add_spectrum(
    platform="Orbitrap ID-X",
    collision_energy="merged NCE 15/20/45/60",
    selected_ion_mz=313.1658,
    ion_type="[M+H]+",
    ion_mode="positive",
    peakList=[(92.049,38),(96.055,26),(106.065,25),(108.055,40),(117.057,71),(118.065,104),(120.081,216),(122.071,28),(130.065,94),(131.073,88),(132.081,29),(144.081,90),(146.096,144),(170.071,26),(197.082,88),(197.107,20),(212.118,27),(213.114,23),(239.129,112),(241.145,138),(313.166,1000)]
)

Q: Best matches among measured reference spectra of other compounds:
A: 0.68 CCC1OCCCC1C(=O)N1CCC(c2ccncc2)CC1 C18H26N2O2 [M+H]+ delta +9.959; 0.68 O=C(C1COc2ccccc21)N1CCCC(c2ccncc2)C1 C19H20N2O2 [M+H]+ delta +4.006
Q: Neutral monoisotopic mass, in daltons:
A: 312.1586
Q: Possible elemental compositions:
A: C13H25FO7 (+0.3 ppm), C17H20N4O2 (-0.3 ppm), C12H21ClN8 (+2.4 ppm), C12H23F3N4S (-3.3 ppm), C16H24O6 (+4.0 ppm); 17 CHNOPSFCl formulas within 5 ppm
Q: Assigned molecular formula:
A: C17H20N4O2
Q: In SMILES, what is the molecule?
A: CCOC(=O)c1nccc(N2CCCC(c3ccncc3)C2)n1
